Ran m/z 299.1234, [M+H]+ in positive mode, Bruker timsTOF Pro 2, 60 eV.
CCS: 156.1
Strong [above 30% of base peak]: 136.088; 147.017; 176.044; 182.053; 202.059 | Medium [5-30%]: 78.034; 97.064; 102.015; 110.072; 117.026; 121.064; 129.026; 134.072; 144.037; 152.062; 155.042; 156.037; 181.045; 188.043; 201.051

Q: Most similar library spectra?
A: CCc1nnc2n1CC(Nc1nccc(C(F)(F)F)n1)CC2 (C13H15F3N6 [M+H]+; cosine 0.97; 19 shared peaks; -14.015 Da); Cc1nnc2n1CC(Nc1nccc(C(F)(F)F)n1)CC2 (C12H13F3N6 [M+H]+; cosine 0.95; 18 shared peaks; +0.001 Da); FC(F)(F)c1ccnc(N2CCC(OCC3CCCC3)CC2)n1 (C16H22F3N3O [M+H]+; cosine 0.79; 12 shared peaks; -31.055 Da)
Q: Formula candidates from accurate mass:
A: C11H20F2N2O3S (-0.5 ppm), C13H18N2O6 (-1.2 ppm), C12H13F3N6 (+2.5 ppm); 37 CHNOPSFCl formulas within 10 ppm
Q: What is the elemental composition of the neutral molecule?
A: C12H13F3N6
Q: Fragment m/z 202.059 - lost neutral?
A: C4H7N3
Q: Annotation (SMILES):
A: Cc1nc2n(n1)CC(Nc1nccc(C(F)(F)F)n1)CC2
